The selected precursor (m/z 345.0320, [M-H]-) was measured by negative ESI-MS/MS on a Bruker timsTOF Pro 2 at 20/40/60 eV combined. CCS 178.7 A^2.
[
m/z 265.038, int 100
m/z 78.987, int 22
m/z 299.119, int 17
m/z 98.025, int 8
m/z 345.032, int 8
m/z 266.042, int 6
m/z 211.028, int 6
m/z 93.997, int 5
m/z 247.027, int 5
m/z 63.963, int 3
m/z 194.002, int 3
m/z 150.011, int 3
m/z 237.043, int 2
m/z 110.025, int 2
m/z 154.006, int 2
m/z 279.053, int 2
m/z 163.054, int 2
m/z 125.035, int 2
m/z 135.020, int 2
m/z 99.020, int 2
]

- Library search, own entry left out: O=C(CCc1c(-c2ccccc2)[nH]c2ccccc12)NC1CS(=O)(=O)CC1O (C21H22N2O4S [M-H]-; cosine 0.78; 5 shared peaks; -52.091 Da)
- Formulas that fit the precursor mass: C13H15ClN2O5S (+0.7 ppm), C12H15F4O3PS (-6.6 ppm), C8H13ClF2N6O3S (-9.7 ppm); 136 CHNOPSFCl formulas within 10 ppm
- Which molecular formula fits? C13H15ClN2O5S
- Assigned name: 2-[(2-chlorophenyl)formamido]-N-[(3S,4S)-4-hydroxy-1,1-dioxo-1lambda6-thiolan-3-yl]acetamide
- SMILES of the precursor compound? O=S1(=O)CC(O)C(NC(=O)CNC(=O)c2ccccc2Cl)C1
